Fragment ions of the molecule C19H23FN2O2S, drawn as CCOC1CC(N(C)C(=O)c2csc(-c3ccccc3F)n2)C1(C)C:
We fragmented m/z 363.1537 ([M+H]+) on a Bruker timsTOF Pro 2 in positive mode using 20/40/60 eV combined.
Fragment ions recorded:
TALL, above 30% of base peak: 81.070 [C6H9+] 127.112 [C8H15O+] 206.008 [C10H5FNOS+] 237.050 [C11H10FN2OS+] 363.155 [C19H24FN2O2S+]. MEDIUM, 5-30%: 79.055 99.081 [C6H11O+] 134.041 178.013 [C9H5FNS+] 219.039 [C11H8FN2S+] 317.113 [C17H18FN2OS+]. SHORT, below 5%: 224.018.
Collision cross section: 185.9
